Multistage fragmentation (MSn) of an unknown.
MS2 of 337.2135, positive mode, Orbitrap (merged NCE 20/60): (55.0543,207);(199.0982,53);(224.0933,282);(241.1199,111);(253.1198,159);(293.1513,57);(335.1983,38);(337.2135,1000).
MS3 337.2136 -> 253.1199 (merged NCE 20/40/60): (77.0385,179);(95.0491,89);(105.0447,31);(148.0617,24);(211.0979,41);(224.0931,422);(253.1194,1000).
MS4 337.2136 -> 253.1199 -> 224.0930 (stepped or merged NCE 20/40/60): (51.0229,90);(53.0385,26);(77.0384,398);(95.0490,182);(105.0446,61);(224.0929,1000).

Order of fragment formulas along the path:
C19H25N6+ -(C6H12)-> C13H13N6+ -(CH3N)-> C12H10N5+
What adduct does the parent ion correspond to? [M+H]+. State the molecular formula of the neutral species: C19H24N6. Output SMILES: CC1CC(C)CN(c2nc(Nc3ccccc3)c3cnn(C)c3n2)C1. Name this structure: 6-(3,5-dimethylpiperidin-1-yl)-1-methyl-N-phenyl-1H-pyrazolo(3,4-d)pyrimidin-4-amine.
